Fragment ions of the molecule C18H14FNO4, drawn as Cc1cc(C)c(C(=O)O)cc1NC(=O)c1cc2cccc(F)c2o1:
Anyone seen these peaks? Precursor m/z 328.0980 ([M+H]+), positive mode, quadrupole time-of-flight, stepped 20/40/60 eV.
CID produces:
Major, > 30 % at m/z 107.0298 [C7H4F+],163.0196 [C9H4FO2+],310.0882 [C18H13FNO3+].
Moderate, 5–30 % at m/z 282.0932 [C17H13FNO2+],328.0989 [C18H15FNO4+].
Minor, ≤ 5 % at m/z 77.0394,91.0545 [C7H7+],93.0704 [C7H9+],120.0814,121.0654,146.0606,149.0404,238.0679 [C15H9FNO+],239.0780,254.0986 [C16H13FNO+],284.1090 [C17H15FNO2+].
CCS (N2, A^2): 179.2
